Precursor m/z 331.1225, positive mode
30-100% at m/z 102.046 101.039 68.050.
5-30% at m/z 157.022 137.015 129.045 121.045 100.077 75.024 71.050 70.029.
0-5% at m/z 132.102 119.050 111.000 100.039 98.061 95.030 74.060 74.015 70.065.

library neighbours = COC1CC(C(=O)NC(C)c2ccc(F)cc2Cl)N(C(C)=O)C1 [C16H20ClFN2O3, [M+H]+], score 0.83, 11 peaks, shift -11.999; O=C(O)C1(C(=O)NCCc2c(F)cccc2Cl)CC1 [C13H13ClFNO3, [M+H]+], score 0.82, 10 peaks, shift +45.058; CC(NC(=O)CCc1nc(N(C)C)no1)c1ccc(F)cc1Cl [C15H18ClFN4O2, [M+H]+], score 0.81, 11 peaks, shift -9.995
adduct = [M+H]+
candidate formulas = C14H12F2N8 (-0.2 ppm), C15H20ClFN2O3 (+1.7 ppm), C13H16F6N2O (-4.4 ppm), C13H20Cl2N6 (+7.8 ppm); 64 CHNOPSFCl formulas within 10 ppm
formula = C15H20ClFN2O3
fragments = 137.015 C8H6Cl+; 121.045 C8H6F+; 102.046 C8H6+; 101.039 C8H5+; 68.050 C4H6N+
smiles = COC1CN(C(=O)NC(C)c2c(F)cccc2Cl)CC1OC
instrument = Bruker timsTOF Pro 2
collision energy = 60 eV
ccs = 173.7
